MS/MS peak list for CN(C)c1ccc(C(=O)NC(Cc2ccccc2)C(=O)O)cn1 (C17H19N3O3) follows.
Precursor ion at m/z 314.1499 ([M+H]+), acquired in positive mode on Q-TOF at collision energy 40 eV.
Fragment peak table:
strong (>30%): 122.0841 [C7H10N2+] 149.0713 [C8H9N2O+] 268.1448 [C16H18N3O+]
medium (5-30%): 177.0899 135.0557 [C7H7N2O+] 121.0761 [C7H9N2+] 166.0978 [C8H12N3O+] 120.0686 [C7H8N2+]
CCS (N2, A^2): 180.4
